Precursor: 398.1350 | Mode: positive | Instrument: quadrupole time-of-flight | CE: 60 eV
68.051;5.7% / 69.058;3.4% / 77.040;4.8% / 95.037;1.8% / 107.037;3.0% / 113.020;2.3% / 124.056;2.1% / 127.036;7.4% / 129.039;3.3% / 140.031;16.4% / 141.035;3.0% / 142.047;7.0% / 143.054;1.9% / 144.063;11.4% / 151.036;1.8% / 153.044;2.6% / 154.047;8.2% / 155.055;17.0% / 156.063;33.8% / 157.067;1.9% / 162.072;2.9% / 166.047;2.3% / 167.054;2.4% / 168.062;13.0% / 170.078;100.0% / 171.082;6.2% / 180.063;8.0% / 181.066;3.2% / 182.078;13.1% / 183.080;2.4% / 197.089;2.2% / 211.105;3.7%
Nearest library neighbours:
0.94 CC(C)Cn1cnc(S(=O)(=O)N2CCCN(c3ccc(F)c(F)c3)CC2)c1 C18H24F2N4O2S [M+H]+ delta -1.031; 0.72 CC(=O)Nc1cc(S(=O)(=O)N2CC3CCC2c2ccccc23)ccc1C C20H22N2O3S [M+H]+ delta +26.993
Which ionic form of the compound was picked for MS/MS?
[M+H]+
Chemical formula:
C18H21F2N3O3S
For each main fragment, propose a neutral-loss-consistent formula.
182.078 C10H10F2N+; 180.063 C10H8F2N+; 170.078 C9H10F2N+; 168.062 C9H8F2N+; 156.063 C8H8F2N+; 154.047 C8H6F2N+; 144.063 C7H8F2N+; 140.031 C7H4F2N+
double_bond_equivalents:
9
Structure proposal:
c1(F)cc(N2CCCN(S(=O)(=O)c3ccc(OCC)nc3)CC2)ccc1F
